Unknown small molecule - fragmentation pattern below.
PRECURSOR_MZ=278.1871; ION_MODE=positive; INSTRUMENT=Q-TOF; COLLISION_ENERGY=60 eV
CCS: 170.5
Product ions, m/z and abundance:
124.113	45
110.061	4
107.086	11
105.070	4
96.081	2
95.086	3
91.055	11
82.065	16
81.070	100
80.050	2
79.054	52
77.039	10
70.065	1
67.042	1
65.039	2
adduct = [M+H]+
formula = C15H23N3O2
smiles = CCc1cc(CNC(=O)C2CC3CCCCC3N2)on1
name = N-[(3-ethyl-1,2-oxazol-5-yl)methyl]-octahydro-1H-indole-2-carboxamide
